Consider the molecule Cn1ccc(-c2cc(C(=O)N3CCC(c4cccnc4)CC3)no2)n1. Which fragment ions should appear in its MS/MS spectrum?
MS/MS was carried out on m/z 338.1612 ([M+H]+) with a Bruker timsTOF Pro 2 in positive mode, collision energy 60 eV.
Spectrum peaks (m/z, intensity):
92.0507|0.33  109.0407|0.33  117.0585|0.39  118.0658|0.25  120.0818|0.34
130.0662|1.00  132.0814|0.41  144.0819|0.20
